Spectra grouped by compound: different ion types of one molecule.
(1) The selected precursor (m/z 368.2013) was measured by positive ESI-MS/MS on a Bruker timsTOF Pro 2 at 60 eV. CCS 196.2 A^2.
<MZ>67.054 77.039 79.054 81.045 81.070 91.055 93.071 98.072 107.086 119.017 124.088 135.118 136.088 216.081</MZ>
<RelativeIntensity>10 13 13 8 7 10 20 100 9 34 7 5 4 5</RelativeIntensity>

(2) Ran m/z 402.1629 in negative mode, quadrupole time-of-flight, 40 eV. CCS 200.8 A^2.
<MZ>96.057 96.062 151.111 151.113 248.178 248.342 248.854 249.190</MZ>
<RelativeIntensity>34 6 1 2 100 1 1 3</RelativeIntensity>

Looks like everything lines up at 367.1940 from 368.2013 as [M+H]+, 367.1935 from 402.1629 as [M+Cl]- neutral.
Question: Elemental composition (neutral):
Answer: C18H29N3O3S
Question: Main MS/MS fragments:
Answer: from the [M+Cl]- precursor, 248.178 C14H22N3O-, 96.057 C4H6N3-
Question: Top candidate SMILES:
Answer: Cc1cc(NC(=O)CCCC2CCCCC2)n(C2CCS(=O)(=O)C2)n1
Question: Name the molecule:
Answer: 4-cyclohexyl-N-[1-(1,1-dioxo-1lambda6-thiolan-3-yl)-3-methyl-1H-pyrazol-5-yl]butanamide
